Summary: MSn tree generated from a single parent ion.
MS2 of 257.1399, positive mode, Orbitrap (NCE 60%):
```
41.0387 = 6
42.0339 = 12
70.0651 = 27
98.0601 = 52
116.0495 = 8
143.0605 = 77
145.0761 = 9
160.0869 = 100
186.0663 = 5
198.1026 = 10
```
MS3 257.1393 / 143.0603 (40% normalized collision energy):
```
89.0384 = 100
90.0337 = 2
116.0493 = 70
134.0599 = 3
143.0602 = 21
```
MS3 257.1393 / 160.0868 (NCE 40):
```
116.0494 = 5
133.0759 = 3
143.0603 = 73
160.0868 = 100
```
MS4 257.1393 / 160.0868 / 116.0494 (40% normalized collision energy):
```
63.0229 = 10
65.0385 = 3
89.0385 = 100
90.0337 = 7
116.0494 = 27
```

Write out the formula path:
C14H17N4O+, minus C5H10N2O gives C9H7N2+
C14H17N4O+, minus C5H7NO gives C9H10N3+, minus CH4N2 gives C8H6N+
Question: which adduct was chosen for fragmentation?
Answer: [M+H]+
Question: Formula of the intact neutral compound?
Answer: C14H16N4O
Question: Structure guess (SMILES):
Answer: N1(C)CC(Nc2ncnc3ccc(C)cc23)CC1=O
